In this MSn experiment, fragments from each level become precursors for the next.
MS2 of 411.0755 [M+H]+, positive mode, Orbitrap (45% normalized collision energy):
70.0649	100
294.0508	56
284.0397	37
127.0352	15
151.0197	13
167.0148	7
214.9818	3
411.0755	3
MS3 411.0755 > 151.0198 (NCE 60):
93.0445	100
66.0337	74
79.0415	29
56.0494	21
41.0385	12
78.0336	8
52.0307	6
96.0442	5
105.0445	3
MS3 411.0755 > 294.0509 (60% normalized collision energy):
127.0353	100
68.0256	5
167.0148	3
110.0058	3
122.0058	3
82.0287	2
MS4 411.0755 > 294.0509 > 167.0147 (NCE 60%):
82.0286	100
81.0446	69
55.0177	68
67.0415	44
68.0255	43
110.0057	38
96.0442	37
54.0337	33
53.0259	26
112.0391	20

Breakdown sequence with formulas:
C17H17F2N4O2S2+ -(C11H12F2NO2S)-> C6H5N3S+
What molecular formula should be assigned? C17H16F2N4O2S2. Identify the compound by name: 1-[(3-{[(3,5-DIFLUOROPHENYL)METHYL]SULFANYL}-[1,2,4]TRIAZOLO[4,3-A]PYRIDIN-8-YL)SULFONYL]PYRROLIDINE. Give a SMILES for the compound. O=S(=O)(c1cccn2c(SCc3cc(F)cc(F)c3)nnc12)N1CCCC1.
